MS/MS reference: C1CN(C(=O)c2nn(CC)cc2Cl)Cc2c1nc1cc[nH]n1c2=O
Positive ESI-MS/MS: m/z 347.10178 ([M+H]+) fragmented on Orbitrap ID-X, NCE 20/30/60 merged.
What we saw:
67.02869, 4 "C3H3N2+"
80.04904, 15 "C5H6N+"
81.05688, 5
118.06470, 3
119.05996, 9
128.98457, 13 "C4H2ClN2O+"
146.07086, 31 "C8H8N3+"
157.01591, 32 "C6H6ClN2O+"
162.06590, 4 "C8H8N3O+"
165.06552, 4
167.07261, 4
174.04302, 51 "C6H9ClN3O+"
174.06591, 100 "C9H8N3O+"
175.02659, 34
204.03871, 4
347.10138, 26 "C15H16ClN6O2+"
